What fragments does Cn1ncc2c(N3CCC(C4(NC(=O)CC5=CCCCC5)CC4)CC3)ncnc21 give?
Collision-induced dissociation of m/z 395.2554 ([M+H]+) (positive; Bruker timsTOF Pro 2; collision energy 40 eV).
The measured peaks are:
95.0865 = 28
123.0813 = 6
124.1131 = 11
150.0782 = 9
162.0783 = 9
188.0944 = 4
214.1094 = 12
228.1253 = 4
230.1408 = 8
256.1566 = 67
273.1827 = 100
299.1628 = 14
395.2576 = 28
